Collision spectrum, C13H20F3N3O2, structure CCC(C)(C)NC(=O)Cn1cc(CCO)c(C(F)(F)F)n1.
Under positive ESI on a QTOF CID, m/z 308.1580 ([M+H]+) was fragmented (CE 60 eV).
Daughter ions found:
[71.0859,7%] <C5H11+> | [78.0339,6%] <C5H4N+> | [93.0449,33%] <C5H5N2+> | [95.0290,6%] | [101.0196,6%] | [105.0454,18%] | [106.0533,8%] | [116.0278,6%] | [116.0308,15%] | [117.0393,24%] | [123.0368,71%] | [125.0523,6%] | [128.0306,21%] | [143.0423,100%] | [155.0425,10%] | [155.0459,6%] | [162.0397,10%] <C6H5F3N2+> | [163.0484,51%] <C6H6F3N2+> | [172.0696,6%] | [175.0477,31%] <C7H6F3N2+>
CCS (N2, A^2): 172.0
